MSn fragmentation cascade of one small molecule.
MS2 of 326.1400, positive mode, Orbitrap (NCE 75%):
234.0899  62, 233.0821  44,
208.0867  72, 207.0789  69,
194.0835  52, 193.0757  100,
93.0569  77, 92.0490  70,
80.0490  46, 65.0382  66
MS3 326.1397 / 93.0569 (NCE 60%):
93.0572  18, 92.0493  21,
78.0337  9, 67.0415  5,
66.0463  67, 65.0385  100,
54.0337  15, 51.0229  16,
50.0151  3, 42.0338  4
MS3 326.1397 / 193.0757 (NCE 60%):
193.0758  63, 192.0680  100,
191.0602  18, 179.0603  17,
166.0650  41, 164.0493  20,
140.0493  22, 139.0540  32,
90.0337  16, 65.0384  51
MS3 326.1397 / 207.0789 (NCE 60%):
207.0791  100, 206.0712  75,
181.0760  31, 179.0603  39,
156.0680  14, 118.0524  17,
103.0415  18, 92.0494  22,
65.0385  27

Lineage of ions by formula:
C20H16N5+, minus C14H9N4 gives C6H7N+
C20H16N5+, minus C7H7N3 gives C13H9N2+
C20H16N5+, minus C7H7N2 gives C13H9N3+
Question: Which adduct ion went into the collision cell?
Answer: [M+H]+
Question: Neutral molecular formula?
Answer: C20H15N5
Question: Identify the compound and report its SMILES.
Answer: c1cc(Nc2nc3ccccc3[nH]2)cc(-c2nc3ccccc3[nH]2)c1
